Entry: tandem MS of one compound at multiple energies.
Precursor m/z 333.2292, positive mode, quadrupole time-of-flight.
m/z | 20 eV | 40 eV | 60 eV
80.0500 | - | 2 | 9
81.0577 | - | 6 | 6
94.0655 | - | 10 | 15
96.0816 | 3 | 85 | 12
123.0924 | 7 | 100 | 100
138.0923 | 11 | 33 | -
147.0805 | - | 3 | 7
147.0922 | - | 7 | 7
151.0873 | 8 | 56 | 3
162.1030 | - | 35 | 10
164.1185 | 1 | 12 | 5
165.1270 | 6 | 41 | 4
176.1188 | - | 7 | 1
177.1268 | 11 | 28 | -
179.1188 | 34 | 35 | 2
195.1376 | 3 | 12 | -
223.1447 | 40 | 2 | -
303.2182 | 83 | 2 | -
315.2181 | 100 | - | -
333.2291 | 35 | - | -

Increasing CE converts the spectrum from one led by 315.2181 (C18H27N4O+) to one led by 123.0924 (C7H11N2+).
Anyone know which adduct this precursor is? [M+H]+. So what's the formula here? C18H28N4O2. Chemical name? (2R,3S)-N-[(5-tert-butyl-1,3-oxazol-2-yl)methyl]-2-(1,3,5-trimethyl-1H-pyrazol-4-yl)oxolan-3-amine. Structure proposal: c1(C)nn(C)c(C)c1C1OCCC1NCc1ncc(C(C)(C)C)o1.
